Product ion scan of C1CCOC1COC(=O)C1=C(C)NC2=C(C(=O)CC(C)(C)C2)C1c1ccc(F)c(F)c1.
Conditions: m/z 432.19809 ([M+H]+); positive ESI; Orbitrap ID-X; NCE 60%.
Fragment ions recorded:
83.04882 34
113.03947 27
141.01466 35
234.11223 71
246.07243 342
254.06120 65
274.06750 404
302.13486 41
310.12378 186
312.11957 28
328.11408 98
330.12976 999
330.17593 26
